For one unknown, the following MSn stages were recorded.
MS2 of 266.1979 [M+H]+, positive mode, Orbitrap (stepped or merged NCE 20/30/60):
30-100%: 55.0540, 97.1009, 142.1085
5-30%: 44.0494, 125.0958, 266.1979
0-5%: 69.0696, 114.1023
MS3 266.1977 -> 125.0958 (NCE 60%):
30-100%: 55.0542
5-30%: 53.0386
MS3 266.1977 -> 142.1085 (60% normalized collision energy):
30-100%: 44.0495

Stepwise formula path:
C13H24N5O+ -(C5H11N5)-> C8H13O+
C13H24N5O+ -(C8H12O)-> C5H12N5+
What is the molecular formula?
C13H23N5O
Translate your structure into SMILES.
CC(CN(C)C(=O)C1CCCC1(C)C)c1nn[nH]n1
